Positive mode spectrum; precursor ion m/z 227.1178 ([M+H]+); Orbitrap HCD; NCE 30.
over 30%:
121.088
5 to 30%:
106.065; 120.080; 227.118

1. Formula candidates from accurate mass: C14H14N2O (-0.4 ppm), C6H16ClFN6 (-1.7 ppm), C6H18N4O3S (+2.5 ppm)
2. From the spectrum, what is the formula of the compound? C14H14N2O
3. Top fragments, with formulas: 121.088 C8H11N+, 120.080 C8H10N+, 106.065 C7H8N+
4. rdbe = 9
5. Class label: Organooxygen compounds / Carbonyl compounds
6. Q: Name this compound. metyrapone
7. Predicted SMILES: CC(C)(C(=O)c1cccnc1)c1cccnc1
